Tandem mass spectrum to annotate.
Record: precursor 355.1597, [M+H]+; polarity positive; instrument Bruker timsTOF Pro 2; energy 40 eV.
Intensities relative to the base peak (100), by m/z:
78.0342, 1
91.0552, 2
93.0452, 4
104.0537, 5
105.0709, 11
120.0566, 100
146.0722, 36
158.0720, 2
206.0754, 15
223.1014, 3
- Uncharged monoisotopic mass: 354.1514
- Formula, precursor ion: C19H23N4OS+
- Propose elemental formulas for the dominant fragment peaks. 206.0754 C10H12N3S+; 146.0722 C8H8N3+; 120.0566 C6H6N3+
- m/z 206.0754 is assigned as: C10H12N3S+
- Neutral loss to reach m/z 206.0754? C9H11NO
- Marker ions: 91.0552 = benzyl/tropylium
- Deduce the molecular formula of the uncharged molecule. C19H22N4OS
- double_bond_equivalents: 11
- Predicted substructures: amide, thioether, benzene ring, pyridine
- Report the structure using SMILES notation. c1ccn2c(C(CCSC)NC(=O)CCc3ccccc3)nnc2c1
